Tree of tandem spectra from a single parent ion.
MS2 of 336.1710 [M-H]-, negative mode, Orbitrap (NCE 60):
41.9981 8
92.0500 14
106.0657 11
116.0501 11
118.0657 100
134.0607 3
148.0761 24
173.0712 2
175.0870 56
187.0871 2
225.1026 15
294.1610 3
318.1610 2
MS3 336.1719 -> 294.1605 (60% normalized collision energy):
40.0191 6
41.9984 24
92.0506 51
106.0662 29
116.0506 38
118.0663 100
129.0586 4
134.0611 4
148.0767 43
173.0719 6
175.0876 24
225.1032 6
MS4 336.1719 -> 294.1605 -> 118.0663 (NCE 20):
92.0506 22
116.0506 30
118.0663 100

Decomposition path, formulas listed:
C20H22N3O2- -(C2H2O)-> C18H20N3O- -(C10H12N2O)-> C8H8N-
{"formula": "C20H23N3O2", "smiles": "CC(=O)Nc1cc(C(=O)N2CCN(c3ccccc3)CC2)ccc1C"}
